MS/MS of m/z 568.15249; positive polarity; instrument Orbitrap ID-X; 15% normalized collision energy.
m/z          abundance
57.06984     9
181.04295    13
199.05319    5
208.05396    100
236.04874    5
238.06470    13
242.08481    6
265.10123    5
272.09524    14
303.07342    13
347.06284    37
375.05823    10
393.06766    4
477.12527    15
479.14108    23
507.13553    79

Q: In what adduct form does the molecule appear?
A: [M+H]+
Q: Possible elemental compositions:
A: C19H35Cl2F4NO7S (+0.8 ppm), C23H29N5O8S2 (-1.0 ppm), C18H30ClF4N7O3S2 (-4.2 ppm); 325 CHNOPSFCl formulas within 5 ppm
Q: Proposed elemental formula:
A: C23H29N5O8S2
Q: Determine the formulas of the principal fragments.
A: 507.13553 C22H27N4O6S2+; 479.14108 C21H27N4O5S2+; 477.12527 C21H25N4O5S2+; 347.06284 C15H15N4O2S2+; 208.05396 C9H10N3OS+
Q: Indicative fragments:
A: 57.06984 = butyl cation
Q: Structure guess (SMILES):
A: CCC=C(C(=O)NC1C(=O)N2C(C(=O)OCOC(=O)C(C)(C)C)=C(COC(N)=O)CSC12)c1csc(N)n1
Q: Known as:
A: Cefcapene pivoxil
